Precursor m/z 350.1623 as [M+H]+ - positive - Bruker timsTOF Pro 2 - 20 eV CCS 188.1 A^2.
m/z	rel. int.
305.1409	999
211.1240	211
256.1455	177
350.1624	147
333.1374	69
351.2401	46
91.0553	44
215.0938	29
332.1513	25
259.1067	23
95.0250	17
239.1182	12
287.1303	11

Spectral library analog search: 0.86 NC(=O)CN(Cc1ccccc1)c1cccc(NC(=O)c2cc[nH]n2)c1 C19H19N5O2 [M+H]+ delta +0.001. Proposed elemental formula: C19H19N5O2. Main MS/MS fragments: 305.1409 C18H17N4O+; 256.1455 C15H18N3O+; 211.1240 C14H15N2+. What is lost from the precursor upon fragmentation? CH3NO (formamide (or NH3 + CO)) to 305.1409. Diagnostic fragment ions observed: 91.0553 = benzyl/tropylium. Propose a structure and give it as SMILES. NC(=O)CN(Cc1ccccc1)c1cccc(NC(=O)c2cnc[nH]2)c1. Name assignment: N-{3-[benzyl(carbamoylmethyl)amino]phenyl}-1H-imidazole-5-carboxamide.
